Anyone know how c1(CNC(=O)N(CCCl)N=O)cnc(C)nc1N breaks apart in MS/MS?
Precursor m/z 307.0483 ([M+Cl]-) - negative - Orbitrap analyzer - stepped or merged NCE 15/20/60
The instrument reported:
271.0708 29
163.0614 100
41.9981 76
